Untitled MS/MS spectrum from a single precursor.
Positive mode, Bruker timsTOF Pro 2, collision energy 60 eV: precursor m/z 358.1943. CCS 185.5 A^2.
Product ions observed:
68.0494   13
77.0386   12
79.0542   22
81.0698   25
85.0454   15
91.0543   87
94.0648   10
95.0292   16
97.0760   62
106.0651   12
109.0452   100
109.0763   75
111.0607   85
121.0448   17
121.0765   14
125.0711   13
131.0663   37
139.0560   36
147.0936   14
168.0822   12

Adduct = [M+H]+
Fragments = 111.0607 C7H8F+; 109.0763 C6H9N2+; 109.0452 C7H6F+
Formula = C17H25F2N3O3
Rdbe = 6
Smiles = Cc1nn(C)cc1C1OCCC1NC(=O)C(F)(F)C1(O)CCCCC1
